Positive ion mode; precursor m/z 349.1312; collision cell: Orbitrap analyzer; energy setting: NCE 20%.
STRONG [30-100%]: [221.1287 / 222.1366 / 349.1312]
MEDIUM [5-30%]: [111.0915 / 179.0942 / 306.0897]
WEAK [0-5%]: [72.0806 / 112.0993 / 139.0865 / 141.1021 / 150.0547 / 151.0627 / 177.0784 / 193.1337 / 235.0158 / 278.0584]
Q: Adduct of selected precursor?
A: [M+H]+
Q: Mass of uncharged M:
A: 348.1241
Q: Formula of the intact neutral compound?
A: C18H21ClN2O3
Q: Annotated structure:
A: CCN1CCN(C(=O)c2ccc(COc3cccc(Cl)c3)o2)CC1
Q: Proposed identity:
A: 1-{5-[(3-chlorophenoxy)methyl]-2-furoyl}-4-ethylpiperazine
